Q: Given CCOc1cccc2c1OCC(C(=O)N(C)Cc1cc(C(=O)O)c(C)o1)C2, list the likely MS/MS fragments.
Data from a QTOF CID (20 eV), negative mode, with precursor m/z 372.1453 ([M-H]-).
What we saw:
372.1447 <100> (C20H22NO6-),
328.1550 <35> (C19H22NO4-),
262.1091 <16>,
126.0570 <15> (C6H8NO2-),
124.0775 <13> (C7H10NO-),
234.1143 <13> (C13H16NO3-),
137.0252 <8> (C7H5O3-),
246.1143 <8> (C14H16NO3-),
274.1099 <8>,
178.0877 <6> (C10H12NO2-),
137.0599 <6> (C8H9O2-),
217.0727 <5>,
203.0691 <5>,
275.1131 <4>,
300.1249 <4> (C17H18NO4-),
243.0922 <4>,
299.1152 <4> (C17H17NO4-),
191.0705 <3> (C11H11O3-),
310.1466 <3> (C19H20NO3-),
281.1060 <3>
